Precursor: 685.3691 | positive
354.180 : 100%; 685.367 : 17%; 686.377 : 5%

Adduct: [2M+Na]+
Neutral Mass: 331.1896
Formula: C18H25N3O3
Instrument: Bruker timsTOF Pro 2
Collision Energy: 20 eV
Ccs: 258.5
